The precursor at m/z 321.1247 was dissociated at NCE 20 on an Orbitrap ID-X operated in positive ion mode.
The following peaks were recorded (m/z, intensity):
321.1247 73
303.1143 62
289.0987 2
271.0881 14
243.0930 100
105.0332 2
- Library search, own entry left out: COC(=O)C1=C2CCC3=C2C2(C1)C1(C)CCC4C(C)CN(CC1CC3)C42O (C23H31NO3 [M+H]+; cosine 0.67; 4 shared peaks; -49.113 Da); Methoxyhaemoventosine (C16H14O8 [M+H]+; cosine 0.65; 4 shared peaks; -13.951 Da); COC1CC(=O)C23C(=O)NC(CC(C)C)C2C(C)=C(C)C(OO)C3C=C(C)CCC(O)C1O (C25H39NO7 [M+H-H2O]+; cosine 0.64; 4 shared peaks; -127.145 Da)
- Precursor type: [M+H]+
- Which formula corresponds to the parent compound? C16H17FN2O4
- Label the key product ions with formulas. 303.1143 C16H16FN2O3+; 271.0881 C15H12FN2O2+; 243.0930 C14H12FN2O+
- Neutral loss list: H2O (water) to 303.1143
- Anyone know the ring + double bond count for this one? 9
- Substructures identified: ester; alcohol; methoxy; benzene ring; pyrazole; aryl fluoride
- In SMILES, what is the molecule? COC(=O)C1C(c2cccc(F)c2)c2c([nH][nH]c2=O)CC1(C)O
